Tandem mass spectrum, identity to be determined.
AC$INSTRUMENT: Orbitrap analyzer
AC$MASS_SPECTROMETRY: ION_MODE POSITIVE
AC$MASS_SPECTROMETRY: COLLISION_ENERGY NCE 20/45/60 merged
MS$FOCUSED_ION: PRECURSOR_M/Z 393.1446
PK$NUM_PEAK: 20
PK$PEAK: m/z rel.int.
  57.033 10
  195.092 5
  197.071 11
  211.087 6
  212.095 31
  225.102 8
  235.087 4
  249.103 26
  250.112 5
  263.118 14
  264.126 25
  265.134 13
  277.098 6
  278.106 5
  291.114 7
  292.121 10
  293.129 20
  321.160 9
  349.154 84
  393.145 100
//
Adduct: [M+H]+
Formula: C22H20N2O5
Smiles: CCc1c2c(nc3ccc(O)cc13)-c1cc3c(c(=O)n1C2)COC(=O)C3(O)CC
Name: 7-Ethyl-10-hydroxycamptothecin
